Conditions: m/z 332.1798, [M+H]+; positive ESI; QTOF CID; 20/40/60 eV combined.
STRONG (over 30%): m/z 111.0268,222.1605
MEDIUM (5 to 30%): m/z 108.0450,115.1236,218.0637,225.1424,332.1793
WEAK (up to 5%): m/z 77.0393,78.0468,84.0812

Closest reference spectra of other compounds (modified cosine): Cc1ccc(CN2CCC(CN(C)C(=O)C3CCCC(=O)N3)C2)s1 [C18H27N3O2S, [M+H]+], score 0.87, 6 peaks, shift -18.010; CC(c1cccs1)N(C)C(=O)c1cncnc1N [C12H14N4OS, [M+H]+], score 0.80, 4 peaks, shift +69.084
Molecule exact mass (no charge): 331.1718
Deduce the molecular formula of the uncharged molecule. C18H25N3OS
Fragment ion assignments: 222.1605 C12H20N3O+; 115.1236 C6H15N2+; 111.0268 C6H7S+
What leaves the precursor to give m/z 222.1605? C6H6S
Double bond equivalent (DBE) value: 8
Any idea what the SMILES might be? C1(CN(C)C(=O)c2c[nH]cc2C)CCN(Cc2ccc(C)s2)C1
